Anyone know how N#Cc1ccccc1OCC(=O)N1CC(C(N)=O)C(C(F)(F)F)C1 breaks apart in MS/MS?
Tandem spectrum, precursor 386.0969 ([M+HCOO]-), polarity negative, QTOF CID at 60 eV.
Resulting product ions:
# mz,rel_int (%),label
92.0135,4,C5H2NO-
117.0458,13,
118.0301,26,C7H4NO-
121.0413,8,
122.0248,4,C6H4NO2-
142.0301,3,C9H4NO-
157.0406,4,C9H5N2O-
185.0358,100,C10H5N2O2-
222.0439,5,C13H6N2O2-
235.0511,8,C14H7N2O2-
237.0676,4,
CCS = 180.6
